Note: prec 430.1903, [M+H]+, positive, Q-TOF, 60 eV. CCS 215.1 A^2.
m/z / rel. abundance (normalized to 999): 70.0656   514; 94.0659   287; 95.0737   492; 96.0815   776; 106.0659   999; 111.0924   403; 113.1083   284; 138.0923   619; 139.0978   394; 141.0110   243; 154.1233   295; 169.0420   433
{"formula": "C23H28ClN3O3", "smiles": "CC(C)(Oc1ccc(Cl)cc1)C(=O)NC1CCN(CC(=O)Nc2ccccc2)CC1", "name": "2-(4-chlorophenoxy)-2-methyl-N-{1-[(phenylcarbamoyl)methyl]piperidin-4-yl}propanamide"}
